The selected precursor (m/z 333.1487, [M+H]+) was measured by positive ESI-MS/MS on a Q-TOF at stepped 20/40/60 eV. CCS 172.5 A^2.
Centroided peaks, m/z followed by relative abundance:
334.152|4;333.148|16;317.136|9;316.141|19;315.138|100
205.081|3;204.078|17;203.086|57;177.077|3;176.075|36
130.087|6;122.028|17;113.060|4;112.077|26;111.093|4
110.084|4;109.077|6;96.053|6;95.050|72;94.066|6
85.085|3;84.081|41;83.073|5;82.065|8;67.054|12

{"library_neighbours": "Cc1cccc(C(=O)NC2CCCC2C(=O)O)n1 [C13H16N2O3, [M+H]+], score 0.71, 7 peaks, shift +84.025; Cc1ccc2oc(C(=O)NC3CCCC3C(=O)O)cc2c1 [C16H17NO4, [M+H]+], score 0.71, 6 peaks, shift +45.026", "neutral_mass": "332.1406", "formula": "C14H24N2O5S", "diagnostic_ions": "84.081 = tetrahydropyridinium (piperidine type)", "smiles": "CCS(=O)(=O)N1CCC(C(=O)NC2CCCC2C(=O)O)CC1"}
